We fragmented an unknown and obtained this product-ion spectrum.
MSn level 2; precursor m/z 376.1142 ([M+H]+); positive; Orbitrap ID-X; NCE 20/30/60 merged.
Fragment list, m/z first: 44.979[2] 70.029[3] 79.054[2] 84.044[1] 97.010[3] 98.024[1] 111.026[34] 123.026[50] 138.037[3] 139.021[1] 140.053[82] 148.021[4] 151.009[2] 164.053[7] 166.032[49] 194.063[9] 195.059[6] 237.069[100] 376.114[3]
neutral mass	375.1075
precursor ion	C18H22N3O2S2+
fragments	237.069 C11H13N2O2S+; 140.053 C7H10NS+; 123.026 C7H7S+
formula	C18H21N3O2S2
rdbe	10
groups	amide; urea; thiophene
smiles	O=C(CCNC(=O)N1CCc2sccc2C1)N1CCc2sccc2C1
